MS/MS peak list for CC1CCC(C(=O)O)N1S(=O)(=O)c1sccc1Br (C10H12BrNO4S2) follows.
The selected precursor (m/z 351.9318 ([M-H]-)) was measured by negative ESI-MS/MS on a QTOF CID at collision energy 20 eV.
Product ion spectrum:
strong (>30%): 160.9066 [C4H2BrS-] 224.8687 [C4H2BrO2S2-]
medium (5-30%): 78.9190 [Br-] 351.9326 [C10H11BrNO4S2-]
CCS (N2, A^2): 225.7
